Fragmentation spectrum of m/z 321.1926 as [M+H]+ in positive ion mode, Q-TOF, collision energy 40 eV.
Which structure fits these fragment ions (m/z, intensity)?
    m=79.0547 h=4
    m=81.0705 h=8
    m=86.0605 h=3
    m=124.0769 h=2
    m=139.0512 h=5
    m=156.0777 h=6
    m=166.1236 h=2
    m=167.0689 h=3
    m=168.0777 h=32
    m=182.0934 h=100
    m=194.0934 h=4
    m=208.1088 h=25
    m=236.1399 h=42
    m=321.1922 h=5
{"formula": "C16H24N4O3", "smiles": "COc1cc(OC)nc(N2CCCC(N3CCCC3=O)CC2)n1"}
